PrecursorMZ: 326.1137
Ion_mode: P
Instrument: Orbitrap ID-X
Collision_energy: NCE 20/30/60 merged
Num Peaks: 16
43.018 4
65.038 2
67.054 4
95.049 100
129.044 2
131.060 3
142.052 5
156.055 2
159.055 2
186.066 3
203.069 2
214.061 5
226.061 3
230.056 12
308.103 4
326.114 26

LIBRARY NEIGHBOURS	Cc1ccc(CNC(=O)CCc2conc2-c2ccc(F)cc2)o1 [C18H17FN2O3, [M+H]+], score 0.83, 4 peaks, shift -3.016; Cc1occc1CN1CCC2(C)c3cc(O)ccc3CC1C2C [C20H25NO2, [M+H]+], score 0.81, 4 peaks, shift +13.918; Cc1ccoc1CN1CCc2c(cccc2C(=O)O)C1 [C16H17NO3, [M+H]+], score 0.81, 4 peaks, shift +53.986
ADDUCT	[M+H]+
CANDIDATE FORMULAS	C17H15N3O4 (+0.5 ppm), C9H19N5O6S (+2.5 ppm), C12H16ClN7O2 (+3.1 ppm), C18H11N7 (-3.6 ppm), C14H22ClF2NOS (-4.4 ppm); 27 CHNOPSFCl formulas within 5 ppm
FORMULA	C17H15N3O4
FRAGMENTS	230.056 C11H8N3O3+; 214.061 C11H8N3O2+; 95.049 C6H7O+
GROUPS	carboxylic acid; amide; benzene ring; furan; pyrazole
SMILES	Cc1ccc(CC(=O)Nc2cccc(-n3ccc(C(=O)O)n3)c2)o1
